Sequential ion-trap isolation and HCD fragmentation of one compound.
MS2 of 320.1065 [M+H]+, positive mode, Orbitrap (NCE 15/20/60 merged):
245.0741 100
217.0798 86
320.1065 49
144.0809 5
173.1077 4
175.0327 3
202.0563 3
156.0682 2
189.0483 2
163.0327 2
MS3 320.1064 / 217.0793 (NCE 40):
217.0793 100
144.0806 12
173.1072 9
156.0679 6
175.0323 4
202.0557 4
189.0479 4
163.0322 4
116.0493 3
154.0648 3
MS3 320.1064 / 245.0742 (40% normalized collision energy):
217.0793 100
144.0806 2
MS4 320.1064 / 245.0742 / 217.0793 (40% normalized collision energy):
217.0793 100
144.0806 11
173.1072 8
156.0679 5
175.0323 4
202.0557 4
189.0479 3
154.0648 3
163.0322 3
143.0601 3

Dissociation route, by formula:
C15H18N3O3S+, minus C3H5NO3 gives C12H13N2S+
C15H18N3O3S+, minus C2H5NO2 gives C13H13N2OS+, minus CO gives C12H13N2S+
Question: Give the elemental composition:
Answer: C15H17N3O3S
Question: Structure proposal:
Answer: N#Cc1cc2c(nc1SCC(=O)NCC(=O)O)CCCCC2
